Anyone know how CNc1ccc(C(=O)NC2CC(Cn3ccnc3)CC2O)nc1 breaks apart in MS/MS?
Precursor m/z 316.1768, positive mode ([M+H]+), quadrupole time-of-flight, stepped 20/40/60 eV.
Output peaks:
- +++ (>30%): 107.061 [C6H7N2+],134.072 [C7H8N3+],135.056 [C7H7N2O+],248.140 [C13H18N3O2+],316.177 [C16H22N5O2+]
- ++ (5-30%): 80.049 [C5H6N+],230.129 [C13H16N3O+]
- + (<5%): 152.082 [C7H10N3O+]
CCS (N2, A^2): 180.8
